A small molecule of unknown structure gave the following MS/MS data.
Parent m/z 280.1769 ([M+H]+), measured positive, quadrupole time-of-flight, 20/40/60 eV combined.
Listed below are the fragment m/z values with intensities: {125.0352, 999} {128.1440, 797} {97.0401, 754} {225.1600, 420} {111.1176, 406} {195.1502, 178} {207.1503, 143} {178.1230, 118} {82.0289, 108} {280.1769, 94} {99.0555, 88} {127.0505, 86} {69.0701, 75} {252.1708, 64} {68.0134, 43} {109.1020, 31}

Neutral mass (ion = [M+H]+): 280.1769 - 1.0073 = 279.1696 Da.
Tolerance 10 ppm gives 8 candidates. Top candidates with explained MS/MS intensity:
C13H21N5O2 +0.4 ppm, 100%
C8H22ClN9 +3.4 ppm, 72%
C10H22FN5O3 -3.7 ppm, 54%
C11H20F3N5 +9.1 ppm, 69%
In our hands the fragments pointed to C13H21N5O2: +0.4 ppm, RDBE 6.
Going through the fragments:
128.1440 C8H18N+, loss of C5H4N4O2
111.1176 C8H15+, loss of C5H7N5O2
82.0289 C4H4NO+, loss of C9H18N4O
69.0701 C5H9+, loss of C8H13N5O2
68.0134 C3H2NO+, loss of C10H20N4O
Putative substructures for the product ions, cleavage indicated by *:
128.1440 *NCCC1CCCCC1
111.1176 *CCC1CCCCC1
69.0701 *CCCCC*
68.0134 *CCNC(*)=O
The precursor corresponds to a C13H21N5O2 species with structure NC(=O)Cn1cc(C(=O)NCCC2CCCCC2)nn1.
